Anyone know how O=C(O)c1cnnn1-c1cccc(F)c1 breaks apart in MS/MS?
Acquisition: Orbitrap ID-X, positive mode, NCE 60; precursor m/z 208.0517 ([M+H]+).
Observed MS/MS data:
+++ [>30%]: 75.0229, 83.0292, 95.0293, 96.0371, 109.0450, 113.0399, 123.0355. ++ [5-30%]: 43.0291, 68.0130, 68.9972, 69.0083, 89.0386, 97.0073, 107.0293, 108.0374, 110.0405, 122.0405, 134.0405, 135.0481, 180.0211.
